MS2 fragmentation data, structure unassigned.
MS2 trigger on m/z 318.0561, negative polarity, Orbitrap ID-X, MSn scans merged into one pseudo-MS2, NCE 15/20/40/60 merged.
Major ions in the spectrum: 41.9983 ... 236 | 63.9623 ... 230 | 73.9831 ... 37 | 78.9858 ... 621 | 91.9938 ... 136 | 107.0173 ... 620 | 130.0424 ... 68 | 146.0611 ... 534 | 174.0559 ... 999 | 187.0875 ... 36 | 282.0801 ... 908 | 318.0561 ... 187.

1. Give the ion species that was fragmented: [M+Cl]-
2. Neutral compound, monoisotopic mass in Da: 283.0878
3. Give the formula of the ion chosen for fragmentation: C13H17ClNO4S-
4. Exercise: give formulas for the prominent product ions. 282.0801 C13H16NO4S-, 174.0559 C10H8NO2-, 146.0611 C9H8NO-, 107.0173 C3H7O2S-, 78.9858 CH3O2S-
5. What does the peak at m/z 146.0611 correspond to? C9H8NO-
6. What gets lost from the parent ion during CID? ClH (hydrogen chloride) to 282.0801
7. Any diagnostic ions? 41.9983 = cyanate
8. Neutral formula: C13H17NO4S
9. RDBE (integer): 6
10. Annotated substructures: amide; sulfone; alcohol; benzene ring
11. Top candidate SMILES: CC(C(=O)NC1c2ccccc2CC1O)S(C)(=O)=O
